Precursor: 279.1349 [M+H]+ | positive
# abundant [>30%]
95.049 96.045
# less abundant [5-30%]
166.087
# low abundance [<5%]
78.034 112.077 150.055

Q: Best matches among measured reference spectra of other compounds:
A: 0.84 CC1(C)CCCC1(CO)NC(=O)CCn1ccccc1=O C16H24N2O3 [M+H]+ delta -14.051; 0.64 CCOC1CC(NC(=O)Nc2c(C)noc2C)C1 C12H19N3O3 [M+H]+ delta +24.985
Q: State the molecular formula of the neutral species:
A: C14H18N2O4
Q: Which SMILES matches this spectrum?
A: O=C(CCn1ccccc1=O)NC1CCCC1C(=O)O
Q: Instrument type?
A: Bruker timsTOF Pro 2
Q: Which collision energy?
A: 40 eV
Q: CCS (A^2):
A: 164.5
